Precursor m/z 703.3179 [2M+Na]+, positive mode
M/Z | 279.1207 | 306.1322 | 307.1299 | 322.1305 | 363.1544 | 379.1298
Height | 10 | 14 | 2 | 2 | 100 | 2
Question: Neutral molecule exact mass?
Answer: 340.1648
Question: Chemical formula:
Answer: C17H20N6O2
Question: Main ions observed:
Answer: 363.1544 C17H20N6NaO2+
Question: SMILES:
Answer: COC1CC(c2nc(-c3cccnc3)c[nH]2)N(Cc2nonc2C)C1
Question: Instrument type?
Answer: Bruker timsTOF Pro 2
Question: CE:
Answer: 40 eV
Question: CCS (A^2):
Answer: 238.1
